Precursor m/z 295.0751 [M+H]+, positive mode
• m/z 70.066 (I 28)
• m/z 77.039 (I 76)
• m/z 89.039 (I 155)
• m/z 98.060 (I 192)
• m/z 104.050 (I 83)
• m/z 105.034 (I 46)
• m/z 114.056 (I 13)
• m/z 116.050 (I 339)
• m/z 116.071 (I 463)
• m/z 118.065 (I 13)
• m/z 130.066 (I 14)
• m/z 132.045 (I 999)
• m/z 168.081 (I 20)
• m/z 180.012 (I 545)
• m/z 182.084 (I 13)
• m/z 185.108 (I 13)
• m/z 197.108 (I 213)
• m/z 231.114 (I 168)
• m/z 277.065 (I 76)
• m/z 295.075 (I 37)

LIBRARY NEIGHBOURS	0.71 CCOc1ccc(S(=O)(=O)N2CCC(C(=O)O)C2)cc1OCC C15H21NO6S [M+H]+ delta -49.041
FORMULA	C13H14N2O4S
SMILES	c1ccc2[nH]cc(S(=O)(=O)N3CCC(C(=O)O)C3)c2c1
INSTRUMENT	Bruker timsTOF Pro 2
COLLISION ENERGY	20/40/60 eV combined
CCS	160.4
